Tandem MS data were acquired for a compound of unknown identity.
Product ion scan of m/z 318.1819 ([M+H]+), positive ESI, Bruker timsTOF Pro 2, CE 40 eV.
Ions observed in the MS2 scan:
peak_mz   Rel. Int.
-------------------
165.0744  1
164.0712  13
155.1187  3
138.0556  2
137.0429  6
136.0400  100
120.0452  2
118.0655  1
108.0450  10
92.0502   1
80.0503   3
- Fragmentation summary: 164.0712 C9H10NO2+; 136.0400 C7H6NO2+; 108.0450 C6H6NO+
- Looking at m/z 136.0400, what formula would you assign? C7H6NO2+
- What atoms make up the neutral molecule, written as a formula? C17H23N3O3
- Deduced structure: CN1CC2C(CCCN2C(=O)c2ccc(C)nc2OCC)C1=O
- Identify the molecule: (4aR,7aS)-1-(2-ethoxy-6-methylpyridine-3-carbonyl)-6-methyl-octahydro-1H-pyrrolo[3,4-b]pyridin-5-one
